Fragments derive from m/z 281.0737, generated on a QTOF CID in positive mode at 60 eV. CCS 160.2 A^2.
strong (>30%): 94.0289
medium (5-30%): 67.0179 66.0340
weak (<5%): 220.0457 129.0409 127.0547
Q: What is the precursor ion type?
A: [M+H]+
Q: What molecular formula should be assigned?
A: C13H10F2N2O3
Q: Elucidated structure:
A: COc1cc(F)c(NC(=O)c2ncccc2O)cc1F
